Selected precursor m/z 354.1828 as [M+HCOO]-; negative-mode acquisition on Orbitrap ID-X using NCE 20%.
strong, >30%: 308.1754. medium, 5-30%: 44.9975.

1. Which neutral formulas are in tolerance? C11H25ClFN7 (+0.6 ppm), C19H23N3O (+1.6 ppm), C9H21F2N9O (+2.9 ppm), C11H27N5O3S (+3.7 ppm), C9H24FN9S (-4.3 ppm); 8 CHNOPSFCl formulas within 5 ppm
2. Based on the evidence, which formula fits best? C19H23N3O
3. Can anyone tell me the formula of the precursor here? C20H24N3O3-
4. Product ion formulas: 308.1754 C19H22N3O-
5. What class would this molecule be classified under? Organoheterocyclic compounds > Diazanaphthalenes > Benzodiazines
6. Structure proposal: Cc1nc2ccc(NC(=O)CC3CC4CCC3C4)cc2nc1C
